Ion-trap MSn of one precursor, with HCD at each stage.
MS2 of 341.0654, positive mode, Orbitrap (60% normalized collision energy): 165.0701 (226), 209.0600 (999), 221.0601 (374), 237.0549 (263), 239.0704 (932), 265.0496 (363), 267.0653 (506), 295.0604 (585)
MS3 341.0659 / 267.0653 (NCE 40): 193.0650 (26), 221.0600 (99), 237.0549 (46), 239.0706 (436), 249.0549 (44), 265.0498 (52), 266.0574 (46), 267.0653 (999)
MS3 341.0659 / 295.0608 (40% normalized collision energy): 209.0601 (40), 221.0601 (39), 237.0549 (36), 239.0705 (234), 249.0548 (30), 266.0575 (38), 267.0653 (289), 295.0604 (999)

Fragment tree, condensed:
C18H13O7+, minus C2H2O3 gives C16H11O4+
C18H13O7+, minus CH2O2 gives C17H11O5+
How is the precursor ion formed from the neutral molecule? [M+H]+. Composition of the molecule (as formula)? C18H12O7. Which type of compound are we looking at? 1-benzopyrans. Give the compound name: Austocystin I. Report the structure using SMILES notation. COc1c2c(cc3oc4cccc(O)c4c(=O)c13)OC1OC=CC21O.
